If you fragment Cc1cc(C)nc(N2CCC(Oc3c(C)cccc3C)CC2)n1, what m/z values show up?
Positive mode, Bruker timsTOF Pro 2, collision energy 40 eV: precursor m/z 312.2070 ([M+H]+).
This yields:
m/z 84.081 3, 107.061 10, 108.069 11, 109.077 6, 122.084 6, 124.087 4, 135.092 11, 136.088 100, 148.088 32, 149.107 2, 150.103 60, 162.103 81, 175.110 2, 176.119 62, 188.120 4, 190.134 49.
